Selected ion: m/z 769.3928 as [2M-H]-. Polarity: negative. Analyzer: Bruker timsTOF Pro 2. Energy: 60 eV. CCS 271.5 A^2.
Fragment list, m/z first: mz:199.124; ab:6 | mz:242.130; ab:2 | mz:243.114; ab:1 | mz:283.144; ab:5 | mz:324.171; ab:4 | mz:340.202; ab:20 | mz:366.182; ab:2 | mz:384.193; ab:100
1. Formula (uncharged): C21H27N3O4
2. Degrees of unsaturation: 10
3. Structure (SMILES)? Cc1nn(-c2ccc(C(=O)NC(C)C3CCCO3)cc2)c(C)c1CCC(=O)O
